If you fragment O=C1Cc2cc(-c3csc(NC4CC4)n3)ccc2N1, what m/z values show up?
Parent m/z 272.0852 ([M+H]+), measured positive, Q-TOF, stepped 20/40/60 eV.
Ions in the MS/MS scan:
128.0496 7
129.0555 5
134.0186 6
135.0260 5
144.0686 5
157.0524 8
160.0220 8 C9H6NS+
161.0293 7 C9H7NS+
162.0372 12
189.0246 7
190.0320 7
202.0439 12 C10H8N3S+
203.0508 11
231.0469 11 C11H9N3OS+
244.0899 5 C13H14N3S+
272.0857 100 C14H14N3OS+
Ion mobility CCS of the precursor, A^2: 165.8
